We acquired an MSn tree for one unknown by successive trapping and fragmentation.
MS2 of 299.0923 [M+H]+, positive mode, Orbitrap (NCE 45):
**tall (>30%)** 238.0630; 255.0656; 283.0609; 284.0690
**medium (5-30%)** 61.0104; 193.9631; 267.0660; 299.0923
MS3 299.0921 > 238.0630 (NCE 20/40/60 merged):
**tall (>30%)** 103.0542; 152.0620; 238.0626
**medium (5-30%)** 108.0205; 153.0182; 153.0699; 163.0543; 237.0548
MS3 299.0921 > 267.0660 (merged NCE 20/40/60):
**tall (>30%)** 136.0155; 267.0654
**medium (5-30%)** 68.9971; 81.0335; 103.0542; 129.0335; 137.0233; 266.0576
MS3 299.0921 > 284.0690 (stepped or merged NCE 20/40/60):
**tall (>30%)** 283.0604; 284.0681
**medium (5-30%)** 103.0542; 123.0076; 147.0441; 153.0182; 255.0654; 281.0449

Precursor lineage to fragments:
C17H15O5+ -(C2H5O2)-> C15H10O3+
C17H15O5+ -(CH4O)-> C16H11O4+
C17H15O5+ -(CH3)-> C16H12O5+
Identify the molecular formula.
C17H14O5
Natural-product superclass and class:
Shikimates and Phenylpropanoids; Flavonoids; Flavones
Known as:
Moslosooflavone
Structure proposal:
COc1cc(O)c2c(=O)cc(-c3ccccc3)oc2c1OC
